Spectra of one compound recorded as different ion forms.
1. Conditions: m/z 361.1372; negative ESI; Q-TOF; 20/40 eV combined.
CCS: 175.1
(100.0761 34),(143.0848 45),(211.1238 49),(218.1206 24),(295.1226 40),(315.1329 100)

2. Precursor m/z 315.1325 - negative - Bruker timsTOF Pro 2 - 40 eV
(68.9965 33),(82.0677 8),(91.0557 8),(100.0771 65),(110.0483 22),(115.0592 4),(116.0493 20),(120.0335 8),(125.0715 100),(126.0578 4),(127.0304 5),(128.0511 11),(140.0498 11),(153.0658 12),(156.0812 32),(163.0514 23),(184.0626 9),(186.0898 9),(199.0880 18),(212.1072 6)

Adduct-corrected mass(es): 316.1390 from 361.1372 as [M+HCOO]-; 316.1398 from 315.1325 as [M-H]-.
What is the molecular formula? C15H19F3N2O2. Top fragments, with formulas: from the [M-H]- precursor, 125.0715 C6H9N2O-, 116.0493 C8H6N-, 110.0483 C5H6N2O-, 100.0771 C5H10NO-, 68.9965 CF3-. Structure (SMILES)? CCC1(O)CN(C(=O)NC(Cc2ccccc2)C(F)(F)F)C1.
